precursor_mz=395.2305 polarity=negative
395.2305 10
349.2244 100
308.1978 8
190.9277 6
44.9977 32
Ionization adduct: [M+HCOO]-. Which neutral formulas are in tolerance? C18H30N4O3 (+1.4 ppm), C16H32F2N4S (+2.1 ppm), C17H35ClN2O3 (-3.8 ppm), C13H31ClN8O (+3.9 ppm); 9 CHNOPSFCl formulas within 5 ppm. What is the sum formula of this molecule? C18H30N4O3. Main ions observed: 349.2244 C18H29N4O3-; 308.1978 C16H26N3O3-. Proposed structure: C(=O)(NCC1(N2CCOCC2)CCCCC1)Nc1c(C)noc1CC. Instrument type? Orbitrap ID-X. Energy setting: 15% (normalized).
